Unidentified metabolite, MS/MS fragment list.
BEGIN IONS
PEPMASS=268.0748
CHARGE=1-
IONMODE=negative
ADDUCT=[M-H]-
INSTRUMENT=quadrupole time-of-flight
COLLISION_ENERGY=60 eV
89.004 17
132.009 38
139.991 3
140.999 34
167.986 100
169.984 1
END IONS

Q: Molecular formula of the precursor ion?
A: C13H15ClNO3-
Q: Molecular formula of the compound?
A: C13H16ClNO3
Q: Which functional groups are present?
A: amide, alcohol, benzene ring, aryl chloride
Q: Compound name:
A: N-[3-chloro-4-(cyclopentyloxy)phenyl]-2-hydroxyacetamide
Q: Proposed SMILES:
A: O=C(CO)Nc1ccc(OC2CCCC2)c(Cl)c1
